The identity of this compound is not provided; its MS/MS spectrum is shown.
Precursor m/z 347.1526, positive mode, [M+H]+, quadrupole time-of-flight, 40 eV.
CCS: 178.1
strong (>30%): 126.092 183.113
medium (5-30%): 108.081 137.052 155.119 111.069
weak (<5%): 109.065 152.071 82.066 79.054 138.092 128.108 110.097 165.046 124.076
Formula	C17H19FN4O3
Smiles	O=C1NCC2(CCOCC2)C1NCc1nc(-c2ccccc2F)no1
